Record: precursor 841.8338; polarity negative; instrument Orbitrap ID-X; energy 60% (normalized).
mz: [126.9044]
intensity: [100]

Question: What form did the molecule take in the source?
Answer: [M+Cl]-
Question: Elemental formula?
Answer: C18H24I3N3O9
Question: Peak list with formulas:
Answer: 126.9044 I-
Question: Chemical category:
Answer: Benzene and substituted derivatives / Benzoic acids and derivatives
Question: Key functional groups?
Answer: amide; alcohol; benzene ring
Question: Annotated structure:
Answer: O=C(NCC(O)CO)c1c(I)c(C(=O)NCC(O)CO)c(I)c(N(CCO)C(=O)CO)c1I
Question: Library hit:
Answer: ioversol
